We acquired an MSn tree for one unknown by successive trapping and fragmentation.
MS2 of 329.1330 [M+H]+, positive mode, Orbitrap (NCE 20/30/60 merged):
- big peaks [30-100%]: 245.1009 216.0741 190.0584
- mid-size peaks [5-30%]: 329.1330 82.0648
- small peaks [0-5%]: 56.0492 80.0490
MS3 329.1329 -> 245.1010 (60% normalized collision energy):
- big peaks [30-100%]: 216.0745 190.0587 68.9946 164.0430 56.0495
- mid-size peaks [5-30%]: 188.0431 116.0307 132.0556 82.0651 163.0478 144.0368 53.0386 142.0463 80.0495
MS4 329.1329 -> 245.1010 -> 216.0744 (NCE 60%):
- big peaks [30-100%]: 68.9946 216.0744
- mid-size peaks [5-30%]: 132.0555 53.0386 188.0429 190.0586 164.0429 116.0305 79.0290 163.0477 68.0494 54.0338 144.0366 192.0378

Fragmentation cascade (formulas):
C13H16F3N6O+ -(C3H4N2O)-> C10H12F3N4+ -(CH3N)-> C9H9F3N3+
formula: C13H15F3N6O
smiles: Cc1nnc(CN2CCN(c3ccc(C(F)(F)F)nn3)CC2)o1
